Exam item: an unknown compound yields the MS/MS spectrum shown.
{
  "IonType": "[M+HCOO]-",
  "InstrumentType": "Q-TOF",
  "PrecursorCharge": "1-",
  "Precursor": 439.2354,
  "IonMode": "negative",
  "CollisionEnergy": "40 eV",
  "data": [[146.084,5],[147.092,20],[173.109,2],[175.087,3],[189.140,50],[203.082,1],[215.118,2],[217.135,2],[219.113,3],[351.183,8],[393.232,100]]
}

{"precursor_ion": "C24H31N4O4-", "fragments": "393.232 C23H29N4O2-, 351.183 C20H23N4O2-, 219.113 C12H15N2O2-, 189.140 C12H17N2-, 147.092 C9H11N2-", "neutral_losses": "CH2O2 (formic acid from the adduct) to 393.232; C4H8O2 (C4H8O2) to 351.183", "formula": "C23H30N4O2", "smiles": "CC(C)n1nccc1C12CCC(C1)C2C(=O)NCc1cccc(C(=O)N(C)C)c1", "name": "N-{[3-(dimethylcarbamoyl)phenyl]methyl}-1-[1-(propan-2-yl)-1H-pyrazol-5-yl]bicyclo[2.1.1]hexane-5-carboxamide"}
